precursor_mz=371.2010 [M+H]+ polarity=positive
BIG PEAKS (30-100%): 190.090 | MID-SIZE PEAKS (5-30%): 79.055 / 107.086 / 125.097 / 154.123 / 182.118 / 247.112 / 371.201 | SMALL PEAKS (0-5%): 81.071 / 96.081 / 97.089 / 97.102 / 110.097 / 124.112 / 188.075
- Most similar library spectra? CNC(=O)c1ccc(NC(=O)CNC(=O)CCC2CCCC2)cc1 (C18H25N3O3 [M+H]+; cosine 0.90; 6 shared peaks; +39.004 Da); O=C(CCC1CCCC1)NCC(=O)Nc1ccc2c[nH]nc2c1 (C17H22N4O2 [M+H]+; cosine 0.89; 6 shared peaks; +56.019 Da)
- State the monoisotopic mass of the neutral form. 370.1926
- From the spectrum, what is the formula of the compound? C18H30N2O4S
- Annotated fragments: 190.090 C8H16NO2S+, 182.118 C10H16NO2+, 79.055 C6H7+
- Assign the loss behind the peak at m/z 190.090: C10H15NO2
- Degrees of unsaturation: 5
- SMILES: O=C(CCC1CCCC1)NCC(=O)N1CCCC2(CCS(=O)(=O)C2)C1
- Can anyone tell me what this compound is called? 3-cyclopentyl-N-(2-{2,2-dioxo-2lambda6-thia-7-azaspiro[4.5]decan-7-yl}-2-oxoethyl)propanamide
- Instrument: Bruker timsTOF Pro 2
- Collision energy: 20/40/60 eV combined
- CCS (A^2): 184.7
